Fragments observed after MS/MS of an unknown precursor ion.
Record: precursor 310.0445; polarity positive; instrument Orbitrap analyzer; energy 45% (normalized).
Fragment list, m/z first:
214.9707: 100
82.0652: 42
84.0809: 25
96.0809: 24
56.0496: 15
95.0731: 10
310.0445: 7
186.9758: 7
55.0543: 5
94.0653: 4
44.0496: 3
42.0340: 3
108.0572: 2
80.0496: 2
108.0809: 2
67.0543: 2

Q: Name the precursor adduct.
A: [M+H]+
Q: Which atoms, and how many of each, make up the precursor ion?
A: C14H17BrNO2+
Q: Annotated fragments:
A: 84.0809 C5H10N+, 82.0652 C5H8N+, 56.0496 C3H6N+, 55.0543 C4H7+
Q: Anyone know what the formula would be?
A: C14H16BrNO2
Q: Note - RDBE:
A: 7
Q: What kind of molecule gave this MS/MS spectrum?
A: Organoheterocyclic compounds > Benzofurans
Q: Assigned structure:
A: C1CNCCC1c1cc2cc(OC)cc(Br)c2o1
Q: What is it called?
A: Brofaromine
